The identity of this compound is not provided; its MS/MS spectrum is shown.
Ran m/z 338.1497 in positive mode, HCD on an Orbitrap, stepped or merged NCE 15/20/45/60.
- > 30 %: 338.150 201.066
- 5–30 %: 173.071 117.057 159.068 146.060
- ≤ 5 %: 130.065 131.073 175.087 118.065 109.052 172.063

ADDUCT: [M+H]+
FORMULA: C19H19N3O3
RDBE: 12
GROUPS: urea; benzene ring; pyridine; furan
SMILES: CCOc1ccc(NC(=O)NCc2ccnc(-c3ccco3)c2)cc1
